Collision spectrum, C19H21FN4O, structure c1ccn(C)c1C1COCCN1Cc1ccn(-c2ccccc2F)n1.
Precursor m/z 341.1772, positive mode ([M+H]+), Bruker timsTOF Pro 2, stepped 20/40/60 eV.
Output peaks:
<96.0813, 3> <C6H10N+>|<122.0404, 4>|<124.0762, 16> <C7H10NO+>|<128.0499, 4> <C9H6N+>|<134.0404, 3>|<135.0482, 12>
<148.0561, 8>|<175.0669, 100> <C10H8FN2+>|<218.1092, 37> <C12H13FN3+>|<246.1042, 10> <C13H13FN3O+>|<260.1198, 11> <C14H15FN3O+>|<341.1782, 3> <C19H22FN4O+>
CCS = 179.6
